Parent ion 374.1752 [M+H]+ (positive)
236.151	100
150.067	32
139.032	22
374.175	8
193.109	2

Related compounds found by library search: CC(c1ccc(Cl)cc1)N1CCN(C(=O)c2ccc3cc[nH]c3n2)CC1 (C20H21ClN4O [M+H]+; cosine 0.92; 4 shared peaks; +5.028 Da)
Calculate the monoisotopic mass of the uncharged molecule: 373.1669
Possible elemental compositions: C18H29Cl2N3O (-2.3 ppm), C19H24ClN5O (+2.6 ppm), C15H30Cl2FN3O2 (-5.3 ppm), C15H30F2NO3PS (+7.3 ppm); 72 CHNOPSFCl formulas within 10 ppm
Write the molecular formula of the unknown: C19H24ClN5O
Formula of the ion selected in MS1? C19H25ClN5O+
Label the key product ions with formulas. 236.151 C11H18N5O+; 150.067 C7H8N3O+; 139.032 C8H8Cl+
Annotated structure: CC(c1ccc(Cl)cc1)N1CCN(C(=O)c2cnc(N(C)C)cn2)CC1
Which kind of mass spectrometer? Bruker timsTOF Pro 2
Which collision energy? 20 eV
CCS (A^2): 197.1
